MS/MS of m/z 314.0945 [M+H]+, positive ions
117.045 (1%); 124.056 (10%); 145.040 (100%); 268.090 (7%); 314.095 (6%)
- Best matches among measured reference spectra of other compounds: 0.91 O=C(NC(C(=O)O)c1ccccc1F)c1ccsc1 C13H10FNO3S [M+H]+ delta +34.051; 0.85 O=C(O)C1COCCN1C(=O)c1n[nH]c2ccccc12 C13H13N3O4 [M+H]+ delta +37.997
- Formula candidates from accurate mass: C17H16NO3P (+1.4 ppm), C16H12FN3O3 (+3.0 ppm), C9H20N3O5PS (+3.5 ppm); 55 CHNOPSFCl formulas within 10 ppm
- Top-ranked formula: C16H12FN3O3
- Fragmentation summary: 268.090 C15H11FN3O+; 124.056 C7H7FN+
- Identify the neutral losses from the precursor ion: CH2O2 (formic acid (or H2O + CO)) to 268.090
- Write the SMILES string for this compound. O=C(NC(C(=O)O)c1ccccc1F)c1cccc2cn[nH]c12
- Instrument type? Bruker timsTOF Pro 2
- CE: 20 eV
- CCS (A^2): 168.1
